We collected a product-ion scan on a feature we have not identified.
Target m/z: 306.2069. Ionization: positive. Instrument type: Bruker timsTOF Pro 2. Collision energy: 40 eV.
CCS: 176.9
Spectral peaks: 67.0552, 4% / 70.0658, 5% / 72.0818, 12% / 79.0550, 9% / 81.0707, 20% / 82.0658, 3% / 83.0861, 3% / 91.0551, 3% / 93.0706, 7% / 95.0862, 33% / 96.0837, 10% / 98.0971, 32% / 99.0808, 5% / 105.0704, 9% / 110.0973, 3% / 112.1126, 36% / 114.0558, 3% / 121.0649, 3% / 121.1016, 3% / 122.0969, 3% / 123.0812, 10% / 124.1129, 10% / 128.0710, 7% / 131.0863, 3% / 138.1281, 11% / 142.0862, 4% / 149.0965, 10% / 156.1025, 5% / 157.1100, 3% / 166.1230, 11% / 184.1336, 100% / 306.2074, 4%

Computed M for [M+H]+: 306.2069 - 1.0073 = 305.1996
Mass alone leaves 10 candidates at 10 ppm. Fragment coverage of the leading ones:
C11H27N7OS -0.5 ppm, 87%
C18H27NO3 +1.7 ppm, 97%
C15H28FNO4 -2.0 ppm, 79%
C12H28N5O2P +5.1 ppm, 90%
C11H24FN7O2 +6.8 ppm, 90%
Chosen: C18H27NO3. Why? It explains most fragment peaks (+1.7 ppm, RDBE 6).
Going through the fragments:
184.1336 C10H18NO2+, loss of C8H10O
166.1230 C10H16NO+, loss of C8H12O2
112.1126 C7H14N+, loss of C11H14O3
98.0971 C6H12N+, loss of C12H16O3
95.0862 C7H11+, loss of C11H17NO3
81.0707 C6H9+, loss of C12H19NO3
72.0818 C4H10N+, loss of C14H18O3
Q: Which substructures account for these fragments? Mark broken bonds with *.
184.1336 *CCN1CCCC(CC(=O)O)CC1
166.1230 *CCN1CCCC(CC(*)=O)CC1
98.0971 *C1CCCN(*)CC1
Identified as Cc1ccc(C)c(OCCN2CCCC(CC(=O)O)CC2)c1 (molecular formula C18H27NO3).
